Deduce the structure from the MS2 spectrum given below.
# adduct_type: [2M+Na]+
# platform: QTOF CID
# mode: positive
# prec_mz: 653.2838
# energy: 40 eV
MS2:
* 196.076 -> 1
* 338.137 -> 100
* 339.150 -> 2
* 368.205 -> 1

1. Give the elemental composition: C18H21NO4
2. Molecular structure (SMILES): O=C(O)CC1(NC(=O)C2C3Cc4ccccc4C32)CCOCC1
3. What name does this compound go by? 2-(4-{1H,1aH,6H,6aH-cyclopropa[a]indene-1-amido}oxan-4-yl)acetic acid
